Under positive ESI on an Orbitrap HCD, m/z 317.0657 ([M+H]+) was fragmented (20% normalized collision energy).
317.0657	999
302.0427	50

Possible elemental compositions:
C16H12O7 (+0.4 ppm), C10H13FN6OS2 (+2.5 ppm), C9H10ClFN8O2 (-4.8 ppm); 41 CHNOPSFCl formulas within 5 ppm
Proposed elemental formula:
C16H12O7
Determine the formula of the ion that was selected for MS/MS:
C16H13O7+
Formula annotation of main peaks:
302.0427 C15H10O7+
Chemical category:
Flavonoids / O-methylated flavonoids
Biosynthetic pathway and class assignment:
Shikimates and Phenylpropanoids / Flavonoids
Functional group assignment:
phenol, methoxy, benzene ring
SMILES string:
COc1c(O)cc2oc(-c3ccc(O)c(O)c3)cc(=O)c2c1O
Identity:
6-Methoxyluteolin
Which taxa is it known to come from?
Salvia rosmarinus, Aloysia citrodora, Tanacetum parthenium and others
